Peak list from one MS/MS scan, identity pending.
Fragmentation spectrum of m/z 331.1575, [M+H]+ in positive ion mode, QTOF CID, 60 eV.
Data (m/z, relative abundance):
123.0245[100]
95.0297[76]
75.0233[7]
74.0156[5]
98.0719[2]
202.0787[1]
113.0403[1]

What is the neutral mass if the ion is [M+H]+? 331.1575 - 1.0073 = 330.1502 Da.
49 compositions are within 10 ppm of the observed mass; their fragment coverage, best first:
C14H20F2N4O3 -0.4 ppm, 100%
C15H24FN2O3P -1.9 ppm, 100%
C16H24ClFN2O2 -2.5 ppm, 100%
C17H19FN4O2 +3.1 ppm, 100%
C10H16F2N10O +7.8 ppm, 100%
Coverage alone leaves C17H19FN4O2 and C14H20F2N4O3 tied. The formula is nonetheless C17H19FN4O2 (+3.1 ppm, RDBE 10).
Fragment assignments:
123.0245 C7H4FO+, loss of C10H16N4O
95.0297 C6H4F+, loss of C11H16N4O2
75.0233 C6H3+, loss of C11H17FN4O2
Portions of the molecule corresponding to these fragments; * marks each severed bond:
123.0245 *C(=O)c1ccc(F)cc1
95.0297 *c1ccc(F)cc1
75.0233 *c1ccc(*)cc1
Structure: n1c(NC(=O)C2CCCN(C(=O)c3ccc(F)cc3)C2)ccn1C (C17H19FN4O2).
